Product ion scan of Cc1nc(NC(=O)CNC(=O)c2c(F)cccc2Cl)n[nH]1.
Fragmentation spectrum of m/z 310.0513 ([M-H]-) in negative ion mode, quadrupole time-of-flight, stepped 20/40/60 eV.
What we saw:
s over 30%: 180.0528
m 5 to 30%: 97.0520 123.0312 137.0471 310.0506
w up to 5%: 128.9914 166.0068
CCS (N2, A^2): 172.9
